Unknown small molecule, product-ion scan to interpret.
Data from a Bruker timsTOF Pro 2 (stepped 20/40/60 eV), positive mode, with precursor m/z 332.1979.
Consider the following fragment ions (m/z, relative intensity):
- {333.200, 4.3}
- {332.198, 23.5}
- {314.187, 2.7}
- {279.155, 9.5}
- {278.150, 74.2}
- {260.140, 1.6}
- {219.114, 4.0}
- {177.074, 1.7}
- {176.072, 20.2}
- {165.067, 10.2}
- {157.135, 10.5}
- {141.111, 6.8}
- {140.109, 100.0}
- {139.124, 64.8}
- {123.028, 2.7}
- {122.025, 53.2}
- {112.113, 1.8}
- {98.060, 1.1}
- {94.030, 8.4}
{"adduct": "[M+H]+", "neutral_mass": "331.1896", "precursor_ion": "C18H26N3O3+", "fragments": "278.150 C14H20N3O3+; 140.109 C8H14NO+; 139.124 C8H15N2+", "formula": "C18H25N3O3", "groups": "amide, lactam, pyridine", "smiles": "C1CCCCN(CCNC(=O)c2ccc(OCC3CC3)nc2)C1=O"}
